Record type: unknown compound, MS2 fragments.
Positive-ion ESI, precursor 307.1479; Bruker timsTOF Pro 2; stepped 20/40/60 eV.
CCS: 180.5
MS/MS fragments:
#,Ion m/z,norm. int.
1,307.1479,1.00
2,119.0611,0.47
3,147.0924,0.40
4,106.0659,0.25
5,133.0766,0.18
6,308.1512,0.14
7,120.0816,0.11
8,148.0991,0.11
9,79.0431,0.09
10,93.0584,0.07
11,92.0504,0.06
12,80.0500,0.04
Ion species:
[M+H]+
Composition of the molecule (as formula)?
C16H22N2O2S
What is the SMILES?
O=S(=O)(CC1CC2(CC2)C1)N(Cc1ccncc1)C1CC1
